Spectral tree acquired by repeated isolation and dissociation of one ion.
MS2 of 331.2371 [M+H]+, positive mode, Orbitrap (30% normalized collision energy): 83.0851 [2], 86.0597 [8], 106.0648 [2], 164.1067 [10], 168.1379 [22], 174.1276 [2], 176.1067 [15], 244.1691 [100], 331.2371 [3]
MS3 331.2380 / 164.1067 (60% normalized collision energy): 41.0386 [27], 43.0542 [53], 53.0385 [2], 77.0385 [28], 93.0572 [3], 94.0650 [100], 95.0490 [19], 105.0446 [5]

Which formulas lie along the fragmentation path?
C20H31N2O2+, minus C10H17NO gives C10H14NO+
{"formula": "C20H30N2O2", "smiles": "CC(C)NC(=O)C1(c2ccc(NC(=O)C(C)C)cc2)CCCCC1"}
